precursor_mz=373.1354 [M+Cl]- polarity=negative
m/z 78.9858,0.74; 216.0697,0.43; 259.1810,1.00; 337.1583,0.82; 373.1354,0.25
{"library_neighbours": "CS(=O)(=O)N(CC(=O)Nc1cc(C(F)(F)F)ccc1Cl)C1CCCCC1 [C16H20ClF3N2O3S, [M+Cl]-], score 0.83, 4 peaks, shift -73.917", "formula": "C17H26N2O3S", "neutral_losses": "ClH (hydrogen chloride) to 337.1583", "smiles": "Cc1ccc(C)c(NC(=O)CN(C2CCCCC2)S(C)(=O)=O)c1", "instrument": "Orbitrap ID-X, MSn scans merged into one pseudo-MS2", "collision_energy": "NCE 15/20/40/60 merged"}
